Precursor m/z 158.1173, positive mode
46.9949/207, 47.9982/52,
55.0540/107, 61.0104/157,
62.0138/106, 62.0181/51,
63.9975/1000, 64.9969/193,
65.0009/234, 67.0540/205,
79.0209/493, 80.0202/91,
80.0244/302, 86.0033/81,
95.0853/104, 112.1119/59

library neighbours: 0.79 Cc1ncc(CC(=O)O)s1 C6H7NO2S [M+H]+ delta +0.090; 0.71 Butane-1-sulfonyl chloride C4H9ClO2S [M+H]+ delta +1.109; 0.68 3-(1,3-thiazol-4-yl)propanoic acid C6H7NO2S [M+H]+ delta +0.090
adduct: [M+H]+
neutral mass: 157.1103
candidate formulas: C8H15NO2 (-1.6 ppm)
formula: C8H15NO2
precursor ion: C8H16NO2+
instrument: Orbitrap ID-X
collision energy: 60% (normalized)
